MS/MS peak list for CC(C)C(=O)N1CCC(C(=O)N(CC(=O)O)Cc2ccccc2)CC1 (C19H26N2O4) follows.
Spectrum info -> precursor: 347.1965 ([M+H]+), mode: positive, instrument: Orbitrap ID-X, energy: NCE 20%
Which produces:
{"peak_list": [[91.0542, 24, "C7H7+"], [112.0757, 100, "C6H10NO+"], [166.0864, 19, "C9H12NO2+"], [182.1179, 17, "C10H16NO2+"], [185.0924, 7, "C8H13N2O3+"], [255.1344, 3, "C12H19N2O4+"], [277.1553, 8, "C15H21N2O3+"], [329.1866, 4, "C19H25N2O3+"], [347.1967, 19, "C19H27N2O4+"]]}
